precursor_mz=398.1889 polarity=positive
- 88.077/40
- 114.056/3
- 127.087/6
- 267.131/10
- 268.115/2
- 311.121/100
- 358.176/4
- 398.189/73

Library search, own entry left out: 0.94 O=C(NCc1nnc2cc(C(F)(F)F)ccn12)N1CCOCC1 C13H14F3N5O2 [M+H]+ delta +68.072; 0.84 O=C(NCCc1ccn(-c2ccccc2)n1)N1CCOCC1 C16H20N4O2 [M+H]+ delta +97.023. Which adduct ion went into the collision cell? [M+H]+. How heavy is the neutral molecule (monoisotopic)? 397.1813. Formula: C19H25F2N3O4. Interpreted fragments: 358.176 C19H24N3O4+, 311.121 C15H17F2N2O3+, 267.131 C14H17F2N2O+, 127.087 C6H11N2O+, 114.056 C5H8NO2+, 88.077 C4H10NO+. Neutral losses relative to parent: C4H9NO (morpholine) to 311.121. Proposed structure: c1cc(OC(F)F)ccc1CC(=O)N1CCC(NC(=O)N2CCOCC2)CC1. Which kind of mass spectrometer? Bruker timsTOF Pro 2. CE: 20 eV. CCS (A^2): 195.0.
